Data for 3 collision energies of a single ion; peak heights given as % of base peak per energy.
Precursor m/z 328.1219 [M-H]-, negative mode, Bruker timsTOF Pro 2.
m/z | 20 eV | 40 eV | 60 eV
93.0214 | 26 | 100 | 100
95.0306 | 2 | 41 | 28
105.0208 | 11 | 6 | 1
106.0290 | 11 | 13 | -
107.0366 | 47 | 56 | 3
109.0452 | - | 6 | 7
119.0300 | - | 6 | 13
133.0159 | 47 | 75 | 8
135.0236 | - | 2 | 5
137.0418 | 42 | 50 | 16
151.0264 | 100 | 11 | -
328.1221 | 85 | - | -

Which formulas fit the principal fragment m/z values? 137.0418 C8H6FO-, 133.0159 C5HN4O-, 119.0300 C8H4F-, 107.0366 C4H3N4-, 106.0290 C6H4NO-, 105.0208 C4HN4-, 95.0306 C6H4F-. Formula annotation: C16H16FN5O2. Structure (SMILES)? CC1CN(C(=O)Cn2cnc(C#N)n2)CC(c2ccc(F)cc2)O1.
